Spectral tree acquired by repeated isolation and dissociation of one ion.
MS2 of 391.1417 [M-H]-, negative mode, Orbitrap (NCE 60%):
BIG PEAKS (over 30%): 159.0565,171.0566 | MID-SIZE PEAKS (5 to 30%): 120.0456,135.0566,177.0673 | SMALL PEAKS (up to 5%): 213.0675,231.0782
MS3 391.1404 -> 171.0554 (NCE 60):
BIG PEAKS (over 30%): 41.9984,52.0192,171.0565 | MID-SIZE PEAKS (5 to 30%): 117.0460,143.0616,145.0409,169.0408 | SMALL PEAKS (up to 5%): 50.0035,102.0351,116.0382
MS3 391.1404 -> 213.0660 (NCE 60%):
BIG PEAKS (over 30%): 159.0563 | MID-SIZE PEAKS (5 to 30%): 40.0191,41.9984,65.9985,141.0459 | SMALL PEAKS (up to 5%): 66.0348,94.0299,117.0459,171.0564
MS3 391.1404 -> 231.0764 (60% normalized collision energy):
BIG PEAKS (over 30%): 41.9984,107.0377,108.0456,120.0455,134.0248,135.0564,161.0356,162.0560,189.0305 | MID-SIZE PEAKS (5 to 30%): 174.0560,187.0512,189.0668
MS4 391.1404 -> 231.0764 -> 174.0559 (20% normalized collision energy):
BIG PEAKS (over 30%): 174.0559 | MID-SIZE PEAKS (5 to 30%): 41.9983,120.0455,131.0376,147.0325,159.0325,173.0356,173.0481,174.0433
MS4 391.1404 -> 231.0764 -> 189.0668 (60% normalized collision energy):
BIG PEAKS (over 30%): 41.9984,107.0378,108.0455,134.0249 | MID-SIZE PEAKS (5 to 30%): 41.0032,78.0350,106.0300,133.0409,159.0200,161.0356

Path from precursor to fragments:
C21H19N4O4- -(C11H12N2O3)-> C10H7N2O-
C21H19N4O4- -(C9H10N2O2)-> C12H9N2O2-
C21H19N4O4- -(C9H8N2O)-> C12H11N2O3- -(C2H3NO)-> C10H8NO2-
C21H19N4O4- -(C9H8N2O)-> C12H11N2O3- -(C2H2O)-> C10H9N2O2-
Q: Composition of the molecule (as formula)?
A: C21H20N4O4
Q: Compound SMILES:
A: CN1C(=O)COc2cc(NC(=O)CCCc3nc(=O)c4ccccc4[nH]3)ccc21
